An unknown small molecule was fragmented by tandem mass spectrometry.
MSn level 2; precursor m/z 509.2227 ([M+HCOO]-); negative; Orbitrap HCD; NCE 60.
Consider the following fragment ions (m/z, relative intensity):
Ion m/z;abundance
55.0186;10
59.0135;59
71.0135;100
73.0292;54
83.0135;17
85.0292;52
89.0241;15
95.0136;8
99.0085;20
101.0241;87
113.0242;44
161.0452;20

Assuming [M+HCOO]-, subtracting the adduct gives 509.2227 - 44.9982 = 464.2245 Da for the neutral.
The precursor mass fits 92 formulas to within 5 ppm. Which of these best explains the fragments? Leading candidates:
C18H28N10O5 +0.2 ppm, 100%
C22H37FO7S +0.2 ppm, 100%
C20H31F3N4O5 -0.3 ppm, 100%
C26H38ClO3P -0.5 ppm, 100%
C21H36O11 -2.7 ppm, 100%
Tie-break: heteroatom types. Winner C21H36O11 (-2.7 ppm, RDBE 4); runner-up C18H28N10O5 needs more element kinds.
Sub-formulas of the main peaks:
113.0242 C5H5O3-, loss of C17H32O10; hexuronic-acid or hexose ring fragment
101.0241 C4H5O3-, loss of C18H32O10
99.0085 C4H3O3-, loss of C18H34O10
85.0292 C4H5O2-, loss of C18H32O11
73.0292 C3H5O2-, loss of C19H32O11
71.0135 C3H3O2-, loss of C19H34O11
59.0135 C2H3O2-, loss of C20H34O11; acetate or sugar cross-ring ion
Annotated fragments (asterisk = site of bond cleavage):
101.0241 *C1OCC(*)(O)C1O
99.0085 *C1OCC(*)(O)C1O
73.0292 *CC(*)(O)CO
71.0135 *CC(*)(O)CO
Formula C21H36O11 - structure CC1(C)C2CC(OC3OC(COC4OCC(O)(CO)C4O)C(O)C(O)C3O)C1(C)CC2O.
What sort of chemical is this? Lipids and lipid-like molecules > Prenol lipids > Terpene glycosides
